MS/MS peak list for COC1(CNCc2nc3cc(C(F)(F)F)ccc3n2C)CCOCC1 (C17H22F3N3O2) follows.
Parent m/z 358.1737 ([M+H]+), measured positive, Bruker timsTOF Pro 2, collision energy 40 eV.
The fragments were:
strong (>30%): 213.064 201.064
medium (5-30%): 126.092
weak (<5%): 82.066 97.065 326.147
